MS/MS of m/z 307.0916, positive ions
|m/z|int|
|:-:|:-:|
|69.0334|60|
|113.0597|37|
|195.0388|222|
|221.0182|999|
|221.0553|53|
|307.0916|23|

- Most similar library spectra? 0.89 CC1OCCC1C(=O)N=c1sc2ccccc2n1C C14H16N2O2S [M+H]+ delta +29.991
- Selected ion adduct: [M+H]+
- Candidate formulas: C15H15FN2O2S (+1.6 ppm), C10H10F4N6O (-2.9 ppm), C8H19ClN2O8 (+4.3 ppm); 27 CHNOPSFCl formulas within 5 ppm
- Which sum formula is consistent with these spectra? C15H15FN2O2S
- Product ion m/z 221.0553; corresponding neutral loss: C4H6O2
- Predicted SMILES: CC1OCCC1C(=O)Nc1ncc(-c2ccc(F)cc2)s1
- Instrument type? Orbitrap ID-X
- CE: NCE 30%
